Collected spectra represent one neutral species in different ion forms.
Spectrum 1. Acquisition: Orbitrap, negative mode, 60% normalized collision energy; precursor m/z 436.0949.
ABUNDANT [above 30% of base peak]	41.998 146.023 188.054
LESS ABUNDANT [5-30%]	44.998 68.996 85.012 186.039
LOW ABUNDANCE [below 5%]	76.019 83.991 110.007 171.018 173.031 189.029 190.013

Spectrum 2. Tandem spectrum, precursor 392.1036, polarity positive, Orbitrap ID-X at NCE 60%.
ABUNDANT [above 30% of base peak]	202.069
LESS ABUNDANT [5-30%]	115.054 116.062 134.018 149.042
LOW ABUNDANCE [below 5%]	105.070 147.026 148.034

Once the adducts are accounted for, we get 391.0967 from 436.0949 as [M+HCOO]-, 391.0963 from 392.1036 as [M+H]+.
- Deduce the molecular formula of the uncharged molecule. C19H16F3N3OS
- Peak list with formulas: from the [M+HCOO]- precursor, 189.029 C7H4F3N2O-, 146.023 C6H3F3N-, 76.019 C5H2N-, 68.996 CF3-, 41.998 CNO-
- Assigned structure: Cc1sc(CCNC(=O)c2ccc(C(F)(F)F)nc2)nc1-c1ccccc1
